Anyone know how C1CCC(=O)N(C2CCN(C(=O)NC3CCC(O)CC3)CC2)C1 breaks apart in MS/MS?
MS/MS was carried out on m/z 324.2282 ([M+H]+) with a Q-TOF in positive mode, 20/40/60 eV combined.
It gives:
large: 138.0919 / 183.1497 / 209.1290 / 324.2290 | medium: 84.0816 / 100.0763 / 110.0970 / 166.1232 / 181.0978 | small: 81.0706 / 82.0659 / 226.1556
CCS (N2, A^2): 184.0
